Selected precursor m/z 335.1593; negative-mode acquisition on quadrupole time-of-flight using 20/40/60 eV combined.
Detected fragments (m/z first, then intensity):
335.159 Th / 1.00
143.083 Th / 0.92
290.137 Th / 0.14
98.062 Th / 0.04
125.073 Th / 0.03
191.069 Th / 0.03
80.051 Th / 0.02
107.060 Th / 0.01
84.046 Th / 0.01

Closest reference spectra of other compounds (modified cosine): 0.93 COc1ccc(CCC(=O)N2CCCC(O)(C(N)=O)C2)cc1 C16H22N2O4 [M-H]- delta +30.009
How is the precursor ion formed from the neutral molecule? [M-H]-
Formulas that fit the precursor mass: C15H23F3N2O3 (+1.5 ppm), C13H28N4O2S2 (+3.6 ppm), C10H24ClF3N6O (+4.0 ppm), C15H26F2N2O2S (-5.1 ppm), C12H24N4O7 (+6.2 ppm); 41 CHNOPSFCl formulas within 10 ppm
Molecular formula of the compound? C15H23F3N2O3
Precursor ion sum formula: C15H22F3N2O3-
Assign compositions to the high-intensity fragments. 290.137 C14H19F3NO2-; 143.083 C6H11N2O2-; 125.073 C6H9N2O-; 98.062 C5H8NO-
Molecular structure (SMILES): C(F)(F)(F)C1CCC(CC(=O)N2CCCC(O)(C(N)=O)C2)CC1
